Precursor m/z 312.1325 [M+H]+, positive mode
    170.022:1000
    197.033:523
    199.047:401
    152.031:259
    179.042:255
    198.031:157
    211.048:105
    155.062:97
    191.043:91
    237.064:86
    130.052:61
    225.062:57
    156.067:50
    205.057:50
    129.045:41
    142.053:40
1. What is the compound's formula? C15H16F3N3O
2. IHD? 8
3. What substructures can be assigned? amide; aniline nitrogen; nitrile; benzene ring; piperidine; trifluoromethyl
4. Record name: N-{1-[4-cyano-3-(trifluoromethyl)phenyl]piperidin-4-yl}acetamide
5. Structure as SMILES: CC(=O)NC1CCN(c2ccc(C#N)c(C(F)(F)F)c2)CC1
6. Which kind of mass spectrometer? Bruker timsTOF Pro 2
7. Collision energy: 60 eV
8. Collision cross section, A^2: 171.7
